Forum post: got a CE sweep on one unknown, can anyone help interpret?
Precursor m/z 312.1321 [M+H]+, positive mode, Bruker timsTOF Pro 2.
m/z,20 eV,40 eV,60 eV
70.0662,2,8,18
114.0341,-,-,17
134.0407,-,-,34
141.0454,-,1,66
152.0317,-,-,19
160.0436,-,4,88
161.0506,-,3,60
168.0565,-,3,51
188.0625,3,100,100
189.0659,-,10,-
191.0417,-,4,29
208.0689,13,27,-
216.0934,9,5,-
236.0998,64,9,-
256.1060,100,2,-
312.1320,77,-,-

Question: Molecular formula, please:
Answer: C15H16F3N3O
Question: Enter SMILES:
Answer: CCC(=O)N1CCC(Nc2ccc(C(F)(F)F)c(C#N)c2)C1
